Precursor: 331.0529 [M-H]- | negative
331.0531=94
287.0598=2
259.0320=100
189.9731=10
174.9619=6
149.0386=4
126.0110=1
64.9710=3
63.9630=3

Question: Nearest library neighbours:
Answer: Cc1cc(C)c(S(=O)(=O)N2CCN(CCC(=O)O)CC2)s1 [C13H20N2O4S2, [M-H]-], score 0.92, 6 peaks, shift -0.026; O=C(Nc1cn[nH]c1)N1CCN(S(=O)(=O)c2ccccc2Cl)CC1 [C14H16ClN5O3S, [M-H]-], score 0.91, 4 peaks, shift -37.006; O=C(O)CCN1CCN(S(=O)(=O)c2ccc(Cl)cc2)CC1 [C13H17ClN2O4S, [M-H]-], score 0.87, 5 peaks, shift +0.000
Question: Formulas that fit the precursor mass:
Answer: C21H13ClO2 (-0.7 ppm), C13H17ClN2O4S (+1.3 ppm), C9H17ClN2O9 (-6.3 ppm); 99 CHNOPSFCl formulas within 10 ppm
Question: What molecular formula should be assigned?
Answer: C13H17ClN2O4S
Question: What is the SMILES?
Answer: O=C(O)CCN1CCN(S(=O)(=O)c2ccccc2Cl)CC1
Question: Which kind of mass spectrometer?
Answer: Bruker timsTOF Pro 2
Question: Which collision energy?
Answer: 20/40/60 eV combined
Question: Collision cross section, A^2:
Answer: 169.1
